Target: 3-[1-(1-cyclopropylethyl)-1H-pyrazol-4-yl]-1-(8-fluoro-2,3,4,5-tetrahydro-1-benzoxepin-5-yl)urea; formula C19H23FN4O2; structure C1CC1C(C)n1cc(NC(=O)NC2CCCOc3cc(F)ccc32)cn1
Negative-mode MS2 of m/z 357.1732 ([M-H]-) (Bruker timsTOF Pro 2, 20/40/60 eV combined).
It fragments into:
strong (>30%): 111.0256 [C6H4FO-] 357.1742 [C19H22FN4O2-] 206.0626 [C11H9FNO2-] 150.1036 [C8H12N3-] 81.0340 [C5H5O-]
medium (5-30%): 180.0831 [C10H11FNO-] 163.0566 [C10H8FO-] 138.0358 [C7H5FNO-]
